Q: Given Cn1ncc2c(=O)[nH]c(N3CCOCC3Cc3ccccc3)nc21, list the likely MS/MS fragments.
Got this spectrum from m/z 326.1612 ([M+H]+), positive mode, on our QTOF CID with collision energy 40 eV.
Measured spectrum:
# intense
117.070 [C9H9+], 124.051, 149.047 [C6H5N4O+], 178.083, 190.073 [C8H8N5O+], 192.089 [C8H10N5O+], 204.089 [C9H10N5O+], 210.100 [C8H12N5O2+], 234.099 [C10H12N5O2+], 326.162 [C17H20N5O2+]
# moderate
115.055 [C9H7+], 149.083, 150.054, 165.065, 177.075, 205.096
Collision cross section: 174.6
